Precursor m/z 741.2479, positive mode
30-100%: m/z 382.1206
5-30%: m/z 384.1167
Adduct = [2M+Na]+
Formula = C18H21N3O3S
Instrument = Bruker timsTOF Pro 2
Collision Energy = 40 eV
Ccs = 257.9
